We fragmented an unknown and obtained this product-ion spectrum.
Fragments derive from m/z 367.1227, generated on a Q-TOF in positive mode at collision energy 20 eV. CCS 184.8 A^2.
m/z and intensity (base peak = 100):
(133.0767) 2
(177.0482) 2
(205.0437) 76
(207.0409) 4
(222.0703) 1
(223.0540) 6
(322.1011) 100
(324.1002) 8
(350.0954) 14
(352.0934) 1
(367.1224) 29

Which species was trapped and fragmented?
[M+H]+
Annotated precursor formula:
C19H19N4O2S+
Can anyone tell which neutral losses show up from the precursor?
H3N (ammonia) to 350.0954, CH3NO (formamide (or NH3 + CO)) to 322.1011
Composition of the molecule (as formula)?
C19H18N4O2S
Structure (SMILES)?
Cc1ccc(-c2nc(C(=O)N3c4ccccc4CC3C(N)=O)cs2)n1C
